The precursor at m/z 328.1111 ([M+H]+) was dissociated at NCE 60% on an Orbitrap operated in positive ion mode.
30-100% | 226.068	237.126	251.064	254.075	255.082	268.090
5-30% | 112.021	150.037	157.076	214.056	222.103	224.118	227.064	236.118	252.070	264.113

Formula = C17H17N3O2S
Smiles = n12nc(C)c(-c3ccccc3)c1nc(C)cc2SCC(=O)OC
